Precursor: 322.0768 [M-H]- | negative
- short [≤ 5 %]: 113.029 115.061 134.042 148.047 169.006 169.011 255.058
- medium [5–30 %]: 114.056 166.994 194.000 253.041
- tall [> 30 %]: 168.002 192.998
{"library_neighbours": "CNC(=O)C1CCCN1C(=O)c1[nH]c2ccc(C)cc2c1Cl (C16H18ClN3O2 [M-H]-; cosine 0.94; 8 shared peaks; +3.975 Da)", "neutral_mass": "323.0837", "formula": "C15H15ClFN3O2", "fragments": "253.041 C14H6FN2O2-, 192.998 C9H3ClFN2-, 168.002 C8H4ClFN-, 166.994 C8H3ClFN-", "name": "(2S)-1-(3-chloro-5-fluoro-1H-indole-2-carbonyl)-N-methylpyrrolidine-2-carboxamide", "smiles": "CNC(=O)C1CCCN1C(=O)c1[nH]c2ccc(F)cc2c1Cl", "instrument": "Bruker timsTOF Pro 2", "collision_energy": "60 eV", "ccs": "170.5"}
